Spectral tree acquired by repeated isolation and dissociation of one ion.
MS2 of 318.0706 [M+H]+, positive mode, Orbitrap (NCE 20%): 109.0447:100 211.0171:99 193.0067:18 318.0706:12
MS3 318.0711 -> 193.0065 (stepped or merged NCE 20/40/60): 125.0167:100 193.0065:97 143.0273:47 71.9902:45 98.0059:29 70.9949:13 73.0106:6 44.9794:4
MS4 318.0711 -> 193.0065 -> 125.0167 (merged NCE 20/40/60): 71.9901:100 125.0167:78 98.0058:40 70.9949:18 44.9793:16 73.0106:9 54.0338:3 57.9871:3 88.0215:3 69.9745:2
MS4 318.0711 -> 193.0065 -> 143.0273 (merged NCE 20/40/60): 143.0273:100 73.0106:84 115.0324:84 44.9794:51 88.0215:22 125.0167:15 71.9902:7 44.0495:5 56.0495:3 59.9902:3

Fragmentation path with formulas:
C15H13FN3O2S+ -(C7H8FN)-> C8H5N2O2S+ -(C3O2)-> C5H5N2S+
- Give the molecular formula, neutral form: C15H12FN3O2S
- Structure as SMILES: n1cc(C(=O)NCc2ccc(F)cc2)c(=O)n2cc(C)sc12
